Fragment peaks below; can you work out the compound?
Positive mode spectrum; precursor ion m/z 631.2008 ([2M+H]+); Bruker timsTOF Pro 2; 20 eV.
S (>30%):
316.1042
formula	C14H21NO3S2
groups	amide, sulfone, thiophene
smiles	CCCC1CC1C(=O)NCc1ccc(S(=O)(=O)CC)s1
